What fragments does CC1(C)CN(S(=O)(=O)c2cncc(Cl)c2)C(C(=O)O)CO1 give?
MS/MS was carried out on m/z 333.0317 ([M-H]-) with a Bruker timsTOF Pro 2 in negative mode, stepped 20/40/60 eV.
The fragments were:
111.9957 51 C5H3ClN-
126.0115 10
127.9909 38
175.9579 100 C5H3ClNO2S-
191.9532 65
216.9852 52 C7H6ClN2O2S-
289.0439 12 C11H14ClN2O3S-
333.0332 34 C12H14ClN2O5S-
